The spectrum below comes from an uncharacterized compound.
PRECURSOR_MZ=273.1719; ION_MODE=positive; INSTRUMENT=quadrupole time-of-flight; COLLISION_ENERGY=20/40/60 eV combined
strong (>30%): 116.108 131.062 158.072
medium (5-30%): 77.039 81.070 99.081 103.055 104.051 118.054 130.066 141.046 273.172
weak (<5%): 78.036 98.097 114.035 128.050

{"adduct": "[M+H]+", "neutral_mass": "272.1637", "precursor_ion": "C15H21N4O+", "fragments": "158.072 C9H8N3+; 131.062 C8H7N2+; 118.054 C7H6N2+; 116.108 C6H14NO+; 99.081 C6H11O+", "formula": "C15H20N4O", "rdbe": "8", "groups": "secondary amine; pyridine; pyrazole", "smiles": "CC1(CNCc2c[nH]nc2-c2cccnc2)CCCO1", "name": "[(2-methyloxolan-2-yl)methyl]({[3-(pyridin-3-yl)-1H-pyrazol-4-yl]methyl})amine"}
